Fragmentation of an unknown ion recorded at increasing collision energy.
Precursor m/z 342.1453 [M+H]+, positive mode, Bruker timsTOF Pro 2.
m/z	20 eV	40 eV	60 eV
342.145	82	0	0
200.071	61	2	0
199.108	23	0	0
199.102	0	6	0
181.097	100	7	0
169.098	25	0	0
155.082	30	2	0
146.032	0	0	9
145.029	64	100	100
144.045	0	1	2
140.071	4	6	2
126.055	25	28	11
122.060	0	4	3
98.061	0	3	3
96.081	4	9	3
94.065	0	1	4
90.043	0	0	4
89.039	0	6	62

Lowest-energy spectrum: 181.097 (C9H13N2O2+) on top. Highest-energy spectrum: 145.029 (C9H5O2+) on top.
Question: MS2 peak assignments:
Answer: 200.071 C12H10NO2+; 181.097 C9H13N2O2+; 169.098 C8H13N2O2+; 155.082 C7H11N2O2+; 145.029 C9H5O2+; 126.055 C6H8NO2+; 89.039 C7H5+
Question: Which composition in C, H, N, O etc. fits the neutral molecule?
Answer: C18H19N3O4
Question: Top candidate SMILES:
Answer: CNC(=O)C1CC(=O)N(C2CN(C(=O)c3cc4ccccc4o3)C2)C1
